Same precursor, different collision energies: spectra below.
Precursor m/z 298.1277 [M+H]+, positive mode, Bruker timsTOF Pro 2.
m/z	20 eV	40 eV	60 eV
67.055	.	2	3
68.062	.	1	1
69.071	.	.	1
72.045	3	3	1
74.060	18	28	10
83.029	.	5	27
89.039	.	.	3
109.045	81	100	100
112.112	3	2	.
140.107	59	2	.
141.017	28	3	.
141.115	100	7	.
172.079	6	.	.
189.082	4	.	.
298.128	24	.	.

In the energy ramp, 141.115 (C8H15NO+) starts as the base peak and 109.045 (C7H6F+) ends as it.
{"fragments": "141.115 C8H15NO+, 141.017 C7H6FS+, 140.107 C8H14NO+, 109.045 C7H6F+, 74.060 C3H8NO+", "formula": "C15H20FNO2S", "smiles": "CC(C(=O)NC1CCCC1)S(=O)Cc1ccccc1F"}
